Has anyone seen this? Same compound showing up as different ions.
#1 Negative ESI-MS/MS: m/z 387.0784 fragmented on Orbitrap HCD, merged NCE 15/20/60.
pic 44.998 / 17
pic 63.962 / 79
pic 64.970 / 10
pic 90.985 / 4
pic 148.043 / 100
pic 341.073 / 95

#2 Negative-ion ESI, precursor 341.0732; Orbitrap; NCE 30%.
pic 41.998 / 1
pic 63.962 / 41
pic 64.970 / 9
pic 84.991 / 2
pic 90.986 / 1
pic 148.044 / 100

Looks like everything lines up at 342.0802 from 387.0784 as [M+HCOO]-; 342.0805 from 341.0732 as [M-H]- neutral.
Question: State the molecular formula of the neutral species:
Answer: C15H19ClN2O3S
Question: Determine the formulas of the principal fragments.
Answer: from the [M-H]- precursor, 148.044 C5H10NO2S-; 64.970 HO2S-; 63.962 O2S-
Question: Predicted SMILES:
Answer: O=C(NC1CCc2c(Cl)cccc21)N1CCCS(=O)(=O)CC1
